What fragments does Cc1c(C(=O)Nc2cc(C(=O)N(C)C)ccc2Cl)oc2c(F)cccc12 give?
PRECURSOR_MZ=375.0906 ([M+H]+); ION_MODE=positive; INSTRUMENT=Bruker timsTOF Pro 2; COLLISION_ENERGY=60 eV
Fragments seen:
strong (>30%): 72.0445 91.0179 101.0388 177.0352 238.0669 266.0617
medium (5-30%): 63.0231 121.0453 133.0452 149.0402 183.0610 190.0664 294.0562
